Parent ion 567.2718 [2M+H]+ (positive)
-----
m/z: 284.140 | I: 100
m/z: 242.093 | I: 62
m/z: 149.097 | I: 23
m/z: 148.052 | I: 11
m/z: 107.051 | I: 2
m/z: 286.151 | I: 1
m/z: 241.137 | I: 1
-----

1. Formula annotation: C16H17N3O2
2. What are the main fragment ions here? 284.140 C16H18N3O2+, 242.093 C13H12N3O2+, 149.097 C10H13O+
3. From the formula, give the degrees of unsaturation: 10
4. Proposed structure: CC(C)Oc1cccc(Cn2nc3ccccn3c2=O)c1
5. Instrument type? Bruker timsTOF Pro 2
6. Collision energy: 40 eV
7. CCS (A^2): 221.7
